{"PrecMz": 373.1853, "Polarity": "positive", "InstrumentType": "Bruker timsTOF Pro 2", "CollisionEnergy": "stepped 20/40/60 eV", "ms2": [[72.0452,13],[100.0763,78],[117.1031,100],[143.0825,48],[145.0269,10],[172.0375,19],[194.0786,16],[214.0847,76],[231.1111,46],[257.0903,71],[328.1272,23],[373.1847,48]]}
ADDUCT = [M+H]+
FORMULA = C17H23F3N4O2
SMILES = CN(C)C(=O)CCNC(=O)NC1CCN(c2ccccc2C(F)(F)F)C1
